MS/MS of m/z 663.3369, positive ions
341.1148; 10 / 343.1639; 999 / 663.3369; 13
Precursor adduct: [2M+Na]+
What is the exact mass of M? 320.1736
Identify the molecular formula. C17H24N2O4
Instrument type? Bruker timsTOF Pro 2
CE: 20 eV
CCS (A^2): 237.2
